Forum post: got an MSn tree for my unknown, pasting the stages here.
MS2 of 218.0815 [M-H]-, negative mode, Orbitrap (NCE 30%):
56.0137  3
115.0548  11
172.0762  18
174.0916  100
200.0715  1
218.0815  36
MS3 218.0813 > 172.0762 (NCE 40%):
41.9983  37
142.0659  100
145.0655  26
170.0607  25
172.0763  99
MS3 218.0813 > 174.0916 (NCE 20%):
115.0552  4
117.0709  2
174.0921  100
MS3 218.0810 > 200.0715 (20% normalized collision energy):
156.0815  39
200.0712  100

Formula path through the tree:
C12H12NO3- -(CH2O2)-> C11H10NO-
C12H12NO3- -(CO2)-> C11H12NO-
C12H12NO3- -(H2O)-> C12H10NO2-
- Molecular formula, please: C12H13NO3
- Best-matching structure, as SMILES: O=C(O)CNC(=O)c1ccc2c(c1)CCC2
- Chemical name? 2-(2,3-dihydro-1H-inden-5-ylformamido)acetic acid
